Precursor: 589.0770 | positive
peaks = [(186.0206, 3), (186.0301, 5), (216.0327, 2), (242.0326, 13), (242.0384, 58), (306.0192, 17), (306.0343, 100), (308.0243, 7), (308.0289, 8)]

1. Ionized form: [2M+Na]+
2. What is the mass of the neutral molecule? 283.0449
3. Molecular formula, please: C11H13N3O2S2
4. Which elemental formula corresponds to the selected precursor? C22H26N6NaO4S4+
5. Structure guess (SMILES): CS(=O)CCNC(=O)c1cc(-c2cccs2)n[nH]1
6. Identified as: N-(2-methanesulfinylethyl)-3-(thiophen-2-yl)-1H-pyrazole-5-carboxamide
7. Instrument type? Bruker timsTOF Pro 2
8. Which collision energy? 40 eV
